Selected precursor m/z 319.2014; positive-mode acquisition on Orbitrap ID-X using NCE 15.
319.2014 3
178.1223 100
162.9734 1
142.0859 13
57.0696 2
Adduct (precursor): [M+H]+
Q: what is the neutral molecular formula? C18H26N2O3
Key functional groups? amide, benzene ring, morpholine
Give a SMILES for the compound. CC(C)(C)C(=O)NCC(=O)N1CCOC(Cc2ccccc2)C1
